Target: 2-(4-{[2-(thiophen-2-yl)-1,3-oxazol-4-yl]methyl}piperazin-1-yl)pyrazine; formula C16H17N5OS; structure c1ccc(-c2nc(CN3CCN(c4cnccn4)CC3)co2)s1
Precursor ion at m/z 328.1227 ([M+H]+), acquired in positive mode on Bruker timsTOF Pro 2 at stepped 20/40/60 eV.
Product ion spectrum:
109.0116:999 328.1233:462[C16H18N5OS+] 164.0174:291[C8H6NOS+] 136.0226:162[C7H6NS+] 122.0723:87[C6H8N3+] 111.0074:49
CCS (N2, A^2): 179.7
